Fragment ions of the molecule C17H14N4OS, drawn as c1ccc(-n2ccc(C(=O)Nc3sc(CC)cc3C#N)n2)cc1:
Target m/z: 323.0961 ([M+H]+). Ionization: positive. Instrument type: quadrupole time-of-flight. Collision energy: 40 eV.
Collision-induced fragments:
171.056   100 C10H7N2O+; 116.050   17; 154.032   10 C7H8NOS+;
142.053   7 C9H6N2+; 170.072   7 C10H8N3+; 305.086   7 C17H13N4S+;
280.087   5; 143.060   4 C9H7N2+
